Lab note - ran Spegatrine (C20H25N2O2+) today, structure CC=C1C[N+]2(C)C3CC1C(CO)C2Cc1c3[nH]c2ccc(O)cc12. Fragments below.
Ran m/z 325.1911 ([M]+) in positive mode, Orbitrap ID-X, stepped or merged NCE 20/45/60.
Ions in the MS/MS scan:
strong (>30%): 134.0967 135.1045 148.1124 152.1073 307.1815 325.1913
medium (5-30%): 121.0888 122.0966 136.1124 145.0889 146.0968 149.1202 160.0761 160.1124 172.0762 277.1345
weak (<5%): 120.0810 146.0604 291.1503 292.1583
